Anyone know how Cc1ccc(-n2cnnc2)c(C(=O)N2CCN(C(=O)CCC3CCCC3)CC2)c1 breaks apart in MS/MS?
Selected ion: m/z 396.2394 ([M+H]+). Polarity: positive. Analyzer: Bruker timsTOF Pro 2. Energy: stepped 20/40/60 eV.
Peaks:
79.0549(3) C6H7+
87.0924(13) C4H11N2+
104.0503(3) C7H6N+
144.0459(2) C9H6NO+
159.0564(21)
184.0880(4)
186.0672(51) C10H8N3O+
199.0991(6) C11H11N4+
202.0984(3)
254.1408(14) C14H16N5+
272.1514(75) C14H18N5O+
396.2410(100) C22H30N5O2+
CCS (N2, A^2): 195.7
